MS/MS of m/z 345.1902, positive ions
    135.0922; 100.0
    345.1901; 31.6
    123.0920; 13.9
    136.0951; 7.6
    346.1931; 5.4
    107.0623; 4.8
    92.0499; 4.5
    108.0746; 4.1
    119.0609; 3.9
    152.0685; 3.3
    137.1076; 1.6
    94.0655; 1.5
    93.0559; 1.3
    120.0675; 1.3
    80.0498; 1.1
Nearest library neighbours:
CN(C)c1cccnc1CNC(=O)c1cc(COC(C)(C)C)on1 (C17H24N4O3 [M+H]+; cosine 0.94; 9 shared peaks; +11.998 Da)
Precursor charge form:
[M+H]+
Neutral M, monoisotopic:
344.1824
Which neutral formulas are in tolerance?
C11H29FN6OS2 (+0.3 ppm), C16H23F3N4O (+1.5 ppm), C16H26F2N4S (-4.9 ppm), C14H31ClFN2O2P (+9.7 ppm); 44 CHNOPSFCl formulas within 10 ppm
Determine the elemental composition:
C16H23F3N4O
Calculated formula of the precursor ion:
C16H24F3N4O+
Formula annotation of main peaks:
135.0922 C8H11N2+; 123.0920 C7H11N2+; 92.0499 C6H6N+
Number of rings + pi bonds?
6
Proposed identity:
1-[5-({[4-(dimethylamino)pyridin-3-yl]methyl}amino)-2-(trifluoromethyl)piperidin-1-yl]ethan-1-one
Q: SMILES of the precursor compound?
CC(=O)N1CC(NCc2cnccc2N(C)C)CCC1C(F)(F)F
Which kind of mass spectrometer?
Bruker timsTOF Pro 2
Energy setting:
20/40/60 eV combined
CCS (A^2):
174.9
